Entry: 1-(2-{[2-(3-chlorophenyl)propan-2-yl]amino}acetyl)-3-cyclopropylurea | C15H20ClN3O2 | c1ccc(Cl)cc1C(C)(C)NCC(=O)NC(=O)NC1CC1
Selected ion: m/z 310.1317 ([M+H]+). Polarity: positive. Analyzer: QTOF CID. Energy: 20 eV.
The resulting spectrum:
75.0549	62
101.0371	32
126.0183	20
128.0163	35
141.0662	999
153.0462	585
155.0481	35
156.0423	48
158.0920	338
228.1005	27
Collision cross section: 174.6
